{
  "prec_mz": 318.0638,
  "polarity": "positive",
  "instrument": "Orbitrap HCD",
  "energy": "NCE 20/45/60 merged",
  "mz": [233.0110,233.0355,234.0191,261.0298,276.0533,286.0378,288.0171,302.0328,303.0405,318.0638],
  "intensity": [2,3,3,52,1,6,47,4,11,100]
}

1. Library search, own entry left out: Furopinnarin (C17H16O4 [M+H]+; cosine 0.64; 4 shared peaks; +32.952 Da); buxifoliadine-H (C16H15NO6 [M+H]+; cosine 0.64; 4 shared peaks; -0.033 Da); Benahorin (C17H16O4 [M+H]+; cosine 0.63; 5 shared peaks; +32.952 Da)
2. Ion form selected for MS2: [M+H]+
3. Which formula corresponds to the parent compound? C15H12ClN3O3
4. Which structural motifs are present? amide; methoxy; benzene ring; pyridine; aryl chloride
5. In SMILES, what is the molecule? COc1c(Cl)cc(-c2nc3ncccc3o2)cc1NC(C)=O
6. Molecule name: N-(3-chloro-2-methoxy-5-[1,3]oxazolo[4,5-b]pyridin-2-ylphenyl)acetamide
